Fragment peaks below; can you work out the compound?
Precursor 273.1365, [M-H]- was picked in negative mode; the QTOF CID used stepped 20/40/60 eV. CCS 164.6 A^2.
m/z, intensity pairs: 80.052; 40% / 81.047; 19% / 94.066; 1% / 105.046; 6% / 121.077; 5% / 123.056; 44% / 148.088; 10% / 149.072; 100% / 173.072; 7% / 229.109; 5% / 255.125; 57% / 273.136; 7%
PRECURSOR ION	C14H17N4O2-
FORMULA	C14H18N4O2
SMILES	Cc1cnn(C2C(O)CC2NC(=O)c2[nH]ccc2C)c1
